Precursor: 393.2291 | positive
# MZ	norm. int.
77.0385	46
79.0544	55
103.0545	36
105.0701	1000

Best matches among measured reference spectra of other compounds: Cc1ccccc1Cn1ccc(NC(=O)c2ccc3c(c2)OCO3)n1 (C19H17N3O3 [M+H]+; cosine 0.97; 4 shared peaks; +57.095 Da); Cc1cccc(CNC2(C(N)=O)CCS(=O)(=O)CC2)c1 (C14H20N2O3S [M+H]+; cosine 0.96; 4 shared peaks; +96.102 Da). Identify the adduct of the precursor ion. [M+H]+. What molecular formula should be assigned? C23H28N4O2. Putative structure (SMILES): Cc1ccc(CN(C)CCC(=O)Nc2c(C)n(C)n(-c3ccccc3)c2=O)cc1. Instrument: Bruker timsTOF Pro 2. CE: 60 eV. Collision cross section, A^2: 194.7.
